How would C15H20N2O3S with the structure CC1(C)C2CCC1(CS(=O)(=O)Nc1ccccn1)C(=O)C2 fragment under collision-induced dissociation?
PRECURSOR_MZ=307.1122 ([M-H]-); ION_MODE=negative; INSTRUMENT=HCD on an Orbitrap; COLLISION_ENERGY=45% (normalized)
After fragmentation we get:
91.029 (725, C5H3N2-), 92.037 (907, C5H4N2-), 93.045 (999, C5H5N2-), 137.096 (113, C9H13O-), 155.998 (594, C5H4N2O2S-), 181.085 (113), 307.110 (279, C15H19N2O3S-)
